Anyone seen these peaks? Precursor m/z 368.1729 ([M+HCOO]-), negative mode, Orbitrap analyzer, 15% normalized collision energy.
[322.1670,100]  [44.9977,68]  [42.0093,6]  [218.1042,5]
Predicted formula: C18H21N5O. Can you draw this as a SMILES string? CCn1nnnc1NCc1cccc(OCc2ccc(C)cc2)c1.
